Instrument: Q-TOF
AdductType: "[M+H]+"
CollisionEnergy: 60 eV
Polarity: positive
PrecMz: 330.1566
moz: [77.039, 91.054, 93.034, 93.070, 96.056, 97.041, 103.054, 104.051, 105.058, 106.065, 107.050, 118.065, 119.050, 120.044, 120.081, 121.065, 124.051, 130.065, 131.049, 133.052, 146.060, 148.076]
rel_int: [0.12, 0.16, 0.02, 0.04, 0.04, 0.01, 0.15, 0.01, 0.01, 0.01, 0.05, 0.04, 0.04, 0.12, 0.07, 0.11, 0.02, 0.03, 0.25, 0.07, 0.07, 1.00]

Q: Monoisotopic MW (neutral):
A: 329.1488
Q: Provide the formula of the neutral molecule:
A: C16H19N5O3
Q: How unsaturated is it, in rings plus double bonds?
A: 10
Q: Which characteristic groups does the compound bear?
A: amide, secondary amine, benzene ring, pyrazole
Q: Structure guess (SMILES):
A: CNC(=O)Cn1cc(NC(=O)C2NCCOc3ccccc32)cn1
Q: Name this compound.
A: N-{1-[(methylcarbamoyl)methyl]-1H-pyrazol-4-yl}-2,3,4,5-tetrahydro-1,4-benzoxazepine-5-carboxamide
